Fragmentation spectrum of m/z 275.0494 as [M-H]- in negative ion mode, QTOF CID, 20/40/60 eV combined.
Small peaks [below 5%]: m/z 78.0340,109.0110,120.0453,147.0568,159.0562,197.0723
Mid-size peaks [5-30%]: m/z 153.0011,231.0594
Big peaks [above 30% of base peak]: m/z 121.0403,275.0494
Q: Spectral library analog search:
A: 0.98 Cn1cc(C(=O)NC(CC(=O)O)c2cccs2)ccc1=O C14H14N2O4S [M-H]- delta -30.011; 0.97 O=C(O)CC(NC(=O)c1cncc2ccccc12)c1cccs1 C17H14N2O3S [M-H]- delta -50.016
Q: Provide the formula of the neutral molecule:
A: C13H12N2O3S
Q: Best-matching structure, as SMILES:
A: O=C(O)CC(NC(=O)c1cccnc1)c1cccs1
